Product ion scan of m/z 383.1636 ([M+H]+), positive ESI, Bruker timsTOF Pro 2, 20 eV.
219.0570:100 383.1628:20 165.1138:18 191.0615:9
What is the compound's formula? C19H19FN6O2. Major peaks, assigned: 219.0570 C11H8FN2O2+, 191.0615 C10H8FN2O+, 165.1138 C8H13N4+. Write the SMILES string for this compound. Cc1cc2c(=O)n(CC(=O)N3CCN(c4ncccn4)CC3)cnc2cc1F.
